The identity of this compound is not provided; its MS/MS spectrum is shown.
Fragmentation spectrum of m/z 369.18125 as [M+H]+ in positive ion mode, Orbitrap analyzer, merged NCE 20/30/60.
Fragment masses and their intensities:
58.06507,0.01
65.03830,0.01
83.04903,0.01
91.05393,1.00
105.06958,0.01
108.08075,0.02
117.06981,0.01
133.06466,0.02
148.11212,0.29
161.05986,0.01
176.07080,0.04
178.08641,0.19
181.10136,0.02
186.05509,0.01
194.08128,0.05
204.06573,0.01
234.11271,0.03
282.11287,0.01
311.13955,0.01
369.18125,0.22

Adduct [M+H]+ -> M = 369.18125 - 1.0073 = 368.1740 Da
Within 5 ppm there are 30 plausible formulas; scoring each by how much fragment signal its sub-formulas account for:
C14H24N8O2S -0.9 ppm, 95%
C21H24N2O4 +1.0 ppm, 100%
C18H25FN2O5 -2.1 ppm, 97%
C16H25ClN6O2 +3.3 ppm, 96%
C15H25N6O3P +3.8 ppm, 100%
Coverage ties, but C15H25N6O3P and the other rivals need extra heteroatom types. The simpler C21H24N2O4 is right (+1.0 ppm; RDBE 11).
My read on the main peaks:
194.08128 C10H12NO3+, loss of C11H13NO
178.08641 C10H12NO2+, loss of C11H13NO2
176.07080 C10H10NO2+, loss of C11H15NO2
148.11212 C10H14N+, loss of C11H11NO4
91.05393 C7H7+, loss of C14H18N2O4; benzyl/tropylium
Best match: CC1(C)OC(C(=O)NCc2ccccc2)C(C(=O)NCc2ccccc2)O1 [C21H24N2O4]
